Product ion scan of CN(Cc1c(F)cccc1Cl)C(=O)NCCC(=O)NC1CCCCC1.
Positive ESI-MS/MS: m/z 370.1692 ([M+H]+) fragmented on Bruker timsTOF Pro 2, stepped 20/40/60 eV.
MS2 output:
# intense, over 30%
143.0068	174.0488	197.1292
# moderate, 5 to 30%
115.0510	271.0649	370.1699
# faint, up to 5%
83.0861	97.0405	98.0243
Ion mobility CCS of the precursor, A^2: 191.4
